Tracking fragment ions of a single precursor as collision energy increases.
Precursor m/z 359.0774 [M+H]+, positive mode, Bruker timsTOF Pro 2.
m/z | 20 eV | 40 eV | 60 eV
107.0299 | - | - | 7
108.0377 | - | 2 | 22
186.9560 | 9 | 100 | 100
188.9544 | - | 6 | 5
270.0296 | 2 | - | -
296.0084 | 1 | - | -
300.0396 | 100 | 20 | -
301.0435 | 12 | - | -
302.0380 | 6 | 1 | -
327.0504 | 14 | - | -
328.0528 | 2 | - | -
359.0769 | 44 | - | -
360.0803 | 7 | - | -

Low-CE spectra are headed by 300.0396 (C13H16BrFNO+); high-CE spectra are headed by 186.9560 (C7H5BrF+).
Q: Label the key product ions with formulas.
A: 327.0504 C14H17BrFN2O+; 300.0396 C13H16BrFNO+; 186.9560 C7H5BrF+; 108.0377 C7H5F+
Q: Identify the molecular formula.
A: C15H20BrFN2O2
Q: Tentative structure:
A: CNC(=O)C1(COC)CCCN1Cc1ccc(F)c(Br)c1
